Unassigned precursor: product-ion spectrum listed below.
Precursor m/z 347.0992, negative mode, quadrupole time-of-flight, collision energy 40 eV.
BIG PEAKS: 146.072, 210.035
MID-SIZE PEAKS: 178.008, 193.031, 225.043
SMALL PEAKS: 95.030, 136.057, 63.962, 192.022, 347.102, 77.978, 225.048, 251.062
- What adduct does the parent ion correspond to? [M-H]-
- what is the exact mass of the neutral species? 348.1056
- Formula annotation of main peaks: 178.008 C7H4N3OS-; 146.072 C8H8N3-; 95.030 C6H4F-
- From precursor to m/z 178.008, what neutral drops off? C9H12FNO
- State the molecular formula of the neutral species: C16H17FN4O2S
- What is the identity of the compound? N-[1-(4-fluorophenyl)ethyl]-1,3-dimethyl-1H-pyrazolo[3,4-b]pyridine-5-sulfonamide
- Resolved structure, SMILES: Cc1nn(C)c2ncc(S(=O)(=O)NC(C)c3ccc(F)cc3)cc12
